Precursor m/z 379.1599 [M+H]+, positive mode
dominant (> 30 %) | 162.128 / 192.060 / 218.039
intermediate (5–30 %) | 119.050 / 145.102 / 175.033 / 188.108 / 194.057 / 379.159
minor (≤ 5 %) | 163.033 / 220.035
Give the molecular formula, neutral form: C21H22N4OS. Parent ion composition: C21H23N4OS+. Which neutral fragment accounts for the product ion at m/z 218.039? C11H15N. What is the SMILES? Cc1cccc(C2CCCN2C(=O)NCc2nnc(-c3ccccc3)s2)c1. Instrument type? Bruker timsTOF Pro 2. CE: 20 eV. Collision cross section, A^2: 195.2.
